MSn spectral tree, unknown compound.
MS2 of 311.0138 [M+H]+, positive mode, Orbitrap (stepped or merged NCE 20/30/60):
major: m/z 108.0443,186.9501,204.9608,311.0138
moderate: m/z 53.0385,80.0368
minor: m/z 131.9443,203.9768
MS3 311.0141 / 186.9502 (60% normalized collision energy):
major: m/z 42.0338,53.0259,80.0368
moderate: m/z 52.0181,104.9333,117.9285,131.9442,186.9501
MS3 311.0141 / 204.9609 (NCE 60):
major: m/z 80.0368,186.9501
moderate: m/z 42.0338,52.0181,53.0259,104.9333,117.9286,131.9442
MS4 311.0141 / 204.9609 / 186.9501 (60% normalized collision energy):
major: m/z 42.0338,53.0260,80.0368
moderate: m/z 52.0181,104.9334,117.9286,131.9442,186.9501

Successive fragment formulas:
C11H12BrN4O2+, minus C6H8N2O gives C5H4BrN2O+
{"formula": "C11H11BrN4O2", "smiles": "Cc1ccc(C=NNC(=O)c2c(Br)cnn2C)o1"}
